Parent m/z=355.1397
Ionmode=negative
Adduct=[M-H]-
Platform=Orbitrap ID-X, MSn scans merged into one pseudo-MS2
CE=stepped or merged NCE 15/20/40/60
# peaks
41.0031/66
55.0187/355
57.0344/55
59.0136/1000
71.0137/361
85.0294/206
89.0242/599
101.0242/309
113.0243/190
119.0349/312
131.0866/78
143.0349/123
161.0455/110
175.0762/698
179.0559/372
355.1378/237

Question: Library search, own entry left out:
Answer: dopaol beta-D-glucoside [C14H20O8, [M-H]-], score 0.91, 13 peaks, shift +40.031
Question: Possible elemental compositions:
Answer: C17H24O8 (-0.4 ppm), C12H25ClN4O6 (+2.0 ppm), C10H24N6O6S (-2.3 ppm), C15H30Cl2N2OS (+3.9 ppm); 39 CHNOPSFCl formulas within 5 ppm
Question: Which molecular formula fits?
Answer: C17H24O8
Question: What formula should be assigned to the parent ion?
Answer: C17H23O8-
Question: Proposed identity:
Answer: (3R)-5-phenyl-3-[(2R,3R,4S,5S,6R)-3,4,5-trihydroxy-6-(hydroxymethyl)oxan-2-yl]oxypentanoic acid
Question: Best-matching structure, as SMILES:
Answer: O=C(O)CC(CCc1ccccc1)OC1OC(CO)C(O)C(O)C1O
Question: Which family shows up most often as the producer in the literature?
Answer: Lamiaceae
